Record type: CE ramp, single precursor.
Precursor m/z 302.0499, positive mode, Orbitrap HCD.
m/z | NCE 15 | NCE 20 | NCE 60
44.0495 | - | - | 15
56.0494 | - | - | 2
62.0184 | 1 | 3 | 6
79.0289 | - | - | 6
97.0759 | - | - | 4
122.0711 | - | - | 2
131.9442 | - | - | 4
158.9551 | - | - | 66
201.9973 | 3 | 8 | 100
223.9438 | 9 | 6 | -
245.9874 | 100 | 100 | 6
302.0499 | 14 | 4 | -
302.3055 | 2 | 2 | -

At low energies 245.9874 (C7H9BrN3O2+) dominates the spectrum; 201.9973 (C6H9BrN3+) does so at high energies.
1. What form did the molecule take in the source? [M+H]+
2. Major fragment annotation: 245.9874 C7H9BrN3O2+, 201.9973 C6H9BrN3+, 158.9551 C4H4BrN2+, 44.0495 C2H6N+
3. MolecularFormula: C11H16BrN3O2
4. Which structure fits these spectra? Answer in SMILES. CC(C)(C)OC(=O)N1CCn2cnc(Br)c2C1
